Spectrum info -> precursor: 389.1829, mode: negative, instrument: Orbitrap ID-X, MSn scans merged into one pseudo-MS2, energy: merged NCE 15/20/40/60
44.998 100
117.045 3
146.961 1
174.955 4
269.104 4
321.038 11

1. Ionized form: [M+HCOO]-
2. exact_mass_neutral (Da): 344.1848
3. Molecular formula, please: C18H24N4O3
4. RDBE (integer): 9
5. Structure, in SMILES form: CC(C)(C)OC(=O)NCC(=O)N1CCC(n2cnc3ccccc32)C1
